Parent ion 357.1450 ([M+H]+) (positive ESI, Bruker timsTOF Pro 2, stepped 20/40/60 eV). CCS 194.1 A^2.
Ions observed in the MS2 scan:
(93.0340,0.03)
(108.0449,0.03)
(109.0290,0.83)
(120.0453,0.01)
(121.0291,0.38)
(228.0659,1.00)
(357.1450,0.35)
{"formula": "C19H20N2O5", "smiles": "Cc1ccc(C(=O)Nc2ccc(C(=O)N3CCC(C(=O)O)CC3)cc2)o1"}
